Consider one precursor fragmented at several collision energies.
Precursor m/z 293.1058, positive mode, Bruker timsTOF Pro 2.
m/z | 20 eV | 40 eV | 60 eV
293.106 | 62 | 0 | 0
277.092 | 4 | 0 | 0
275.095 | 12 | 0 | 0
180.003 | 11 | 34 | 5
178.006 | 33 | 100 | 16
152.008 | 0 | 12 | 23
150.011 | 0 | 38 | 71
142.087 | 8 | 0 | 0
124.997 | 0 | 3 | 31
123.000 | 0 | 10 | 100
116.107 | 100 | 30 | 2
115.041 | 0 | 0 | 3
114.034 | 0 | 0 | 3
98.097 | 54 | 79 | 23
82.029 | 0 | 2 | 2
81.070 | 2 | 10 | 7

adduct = [M+H]+
fragments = 275.095 C15H16ClN2O+, 178.006 C9H5ClNO+, 150.011 C8H5ClN+, 116.107 C6H14NO+, 98.097 C6H12N+, 81.070 C6H9+
formula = C15H17ClN2O2
smiles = CC1CCC(O)CN1C(=O)c1[nH]c2ccccc2c1Cl
